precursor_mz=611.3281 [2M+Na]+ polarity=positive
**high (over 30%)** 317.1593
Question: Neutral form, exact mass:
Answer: 294.1692
Question: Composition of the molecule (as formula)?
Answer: C14H22N4O3
Question: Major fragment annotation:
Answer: 317.1593 C14H22N4NaO3+
Question: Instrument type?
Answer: Bruker timsTOF Pro 2
Question: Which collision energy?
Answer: 20/40/60 eV combined
Question: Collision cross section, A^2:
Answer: 249.2
